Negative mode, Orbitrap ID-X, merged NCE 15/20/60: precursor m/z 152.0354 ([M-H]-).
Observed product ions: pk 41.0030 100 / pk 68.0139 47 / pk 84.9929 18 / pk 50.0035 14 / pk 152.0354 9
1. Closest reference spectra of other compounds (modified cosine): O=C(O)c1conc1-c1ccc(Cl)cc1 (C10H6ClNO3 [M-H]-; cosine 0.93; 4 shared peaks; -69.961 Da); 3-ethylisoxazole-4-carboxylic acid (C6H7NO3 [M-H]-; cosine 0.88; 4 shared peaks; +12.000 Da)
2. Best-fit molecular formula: C7H7NO3
3. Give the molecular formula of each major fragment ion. 68.0139 C3H2NO-; 50.0035 C3N-
4. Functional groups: carboxylic acid
5. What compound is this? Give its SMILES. c1(C2CC2)nocc1C(=O)O
